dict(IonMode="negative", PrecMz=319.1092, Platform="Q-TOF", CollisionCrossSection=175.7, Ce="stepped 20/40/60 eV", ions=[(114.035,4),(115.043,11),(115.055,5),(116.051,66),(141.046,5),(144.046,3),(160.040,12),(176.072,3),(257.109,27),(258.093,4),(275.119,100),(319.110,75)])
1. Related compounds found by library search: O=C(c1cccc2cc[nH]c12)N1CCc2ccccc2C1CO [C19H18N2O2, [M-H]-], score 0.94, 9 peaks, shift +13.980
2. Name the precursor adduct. [M-H]-
3. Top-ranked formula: C19H16N2O3
4. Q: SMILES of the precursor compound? O=C(O)C1Cc2ccccc2CN1C(=O)c1cccc2cc[nH]c12
5. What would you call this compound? 2-(1H-indole-7-carbonyl)-1,2,3,4-tetrahydroisoquinoline-3-carboxylic acid
